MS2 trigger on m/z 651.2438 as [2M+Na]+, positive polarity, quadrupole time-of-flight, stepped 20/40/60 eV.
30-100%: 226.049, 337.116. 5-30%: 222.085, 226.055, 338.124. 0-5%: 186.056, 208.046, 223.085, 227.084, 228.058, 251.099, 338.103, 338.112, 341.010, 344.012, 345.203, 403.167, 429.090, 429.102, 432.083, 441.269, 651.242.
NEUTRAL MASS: 314.1267
FORMULA: C17H18N2O4
FRAGMENTS: 337.116 C17H18N2NaO4+, 223.085 C12H12N2NaO+
GROUPS: carboxylic acid, amide, benzene ring, pyridine, piperidine
SMILES: O=C(O)C1CCCCN1C(=O)Cn1ccc(=O)c2ccccc21
